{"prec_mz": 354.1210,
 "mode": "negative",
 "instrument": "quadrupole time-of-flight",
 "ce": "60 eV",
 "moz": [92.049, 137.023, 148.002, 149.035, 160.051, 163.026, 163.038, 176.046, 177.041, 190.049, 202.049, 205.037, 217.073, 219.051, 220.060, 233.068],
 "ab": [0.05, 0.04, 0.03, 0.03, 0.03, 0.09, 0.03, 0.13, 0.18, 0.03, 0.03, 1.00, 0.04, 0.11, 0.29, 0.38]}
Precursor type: [M-H]-
Neutral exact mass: 355.1281
Can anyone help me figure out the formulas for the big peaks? 233.068 C10H9N4O3-, 205.037 C8H5N4O3-, 177.041 C7H5N4O2-
Label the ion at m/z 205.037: C8H5N4O3-
Product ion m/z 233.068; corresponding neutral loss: C7H7NO
From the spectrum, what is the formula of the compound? C17H17N5O4
Structural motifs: amide; benzene ring; pyrimidine
What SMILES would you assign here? Cn1c(=O)c2nc(CCC(=O)Nc3ccccc3)c(O)nc2n(C)c1=O
